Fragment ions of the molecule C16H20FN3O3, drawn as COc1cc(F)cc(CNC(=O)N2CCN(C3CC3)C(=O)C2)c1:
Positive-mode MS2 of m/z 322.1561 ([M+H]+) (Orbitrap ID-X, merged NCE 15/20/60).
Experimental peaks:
BIG PEAKS [over 30%]: 113.1069 [C6H13N2+], 139.0550 [C8H8FO+]
MID-SIZE PEAKS [5 to 30%]: 56.0492 [C3H6N+], 58.0649 [C3H8N+], 70.0648 [C4H8N+], 84.0804 [C5H10N+], 91.0538 [C7H7+], 109.0445 [C7H6F+], 139.0862 [C7H11N2O+], 141.1018 [C7H13N2O+], 294.1612 [C15H21FN3O2+], 322.1560 [C16H21FN3O3+]
SMALL PEAKS [up to 5%]: 42.0337 [C2H4N+], 44.0493 [C2H6N+], 57.0696, 67.0539 [C5H7+], 82.0648 [C5H8N+], 83.0288 [C5H4F+], 84.0678 [C4H8N2+], 96.0804 [C6H10N+]
